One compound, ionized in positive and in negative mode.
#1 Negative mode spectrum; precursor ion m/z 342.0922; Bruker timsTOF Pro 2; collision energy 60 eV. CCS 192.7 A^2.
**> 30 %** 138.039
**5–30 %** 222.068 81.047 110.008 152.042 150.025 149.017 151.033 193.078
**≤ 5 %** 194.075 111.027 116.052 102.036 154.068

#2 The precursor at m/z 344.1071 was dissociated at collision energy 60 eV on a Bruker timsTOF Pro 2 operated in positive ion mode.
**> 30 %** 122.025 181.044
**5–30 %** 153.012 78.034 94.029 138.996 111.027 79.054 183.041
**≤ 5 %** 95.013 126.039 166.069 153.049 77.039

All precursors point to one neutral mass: 343.0995 from 342.0922 as [M-H]-; 343.0998 from 344.1071 as [M+H]+.
{"formula": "C17H17N3O3S", "fragments": "from the [M+H]+ precursor, 181.044 C8H9N2OS+; 126.039 C6H8NS+; 122.025 C6H4NO2+; 94.029 C5H4NO+; 78.034 C5H4N+", "smiles": "C=CCN(C(=O)c1ccc(C(=O)O)cn1)c1nc2c(s1)CCCC2", "name": "6-[(prop-2-en-1-yl)(4,5,6,7-tetrahydro-1,3-benzothiazol-2-yl)carbamoyl]pyridine-3-carboxylic acid"}
